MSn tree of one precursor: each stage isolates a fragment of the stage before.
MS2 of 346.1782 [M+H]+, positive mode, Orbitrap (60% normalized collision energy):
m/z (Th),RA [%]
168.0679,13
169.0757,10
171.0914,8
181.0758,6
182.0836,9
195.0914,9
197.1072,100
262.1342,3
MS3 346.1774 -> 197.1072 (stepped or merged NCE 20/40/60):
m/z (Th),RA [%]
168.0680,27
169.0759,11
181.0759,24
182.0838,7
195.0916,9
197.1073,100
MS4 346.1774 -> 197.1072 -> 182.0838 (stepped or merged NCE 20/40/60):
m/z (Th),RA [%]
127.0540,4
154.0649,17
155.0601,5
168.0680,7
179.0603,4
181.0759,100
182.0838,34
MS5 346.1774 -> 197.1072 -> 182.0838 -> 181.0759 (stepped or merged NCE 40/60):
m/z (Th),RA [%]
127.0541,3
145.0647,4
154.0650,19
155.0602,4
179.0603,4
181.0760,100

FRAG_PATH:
C19H20N7+ -(C6H7N5)-> C13H13N2+ -(CH3)-> C12H10N2+ -(H)-> C12H9N2+
{"formula": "C19H19N7", "smiles": "C1CN(c2cc(C)nc3ncnn23)CCC1c1ccc2cccnc2n1"}
